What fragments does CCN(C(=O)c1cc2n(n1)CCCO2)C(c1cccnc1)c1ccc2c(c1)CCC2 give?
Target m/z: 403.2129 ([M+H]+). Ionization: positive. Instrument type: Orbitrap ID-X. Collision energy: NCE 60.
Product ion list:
m/z:208.1121 y:100
m/z:180.0807 y:68
m/z:206.0966 y:12
m/z:98.0838 y:10
m/z:207.1044 y:8
m/z:193.0887 y:5
m/z:167.0731 y:3
